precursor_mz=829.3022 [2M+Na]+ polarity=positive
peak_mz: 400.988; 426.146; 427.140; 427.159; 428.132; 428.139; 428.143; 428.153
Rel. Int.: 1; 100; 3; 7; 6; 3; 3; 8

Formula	C20H25N3O4S
Instrument	Bruker timsTOF Pro 2
Collision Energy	60 eV
Ccs	264.8
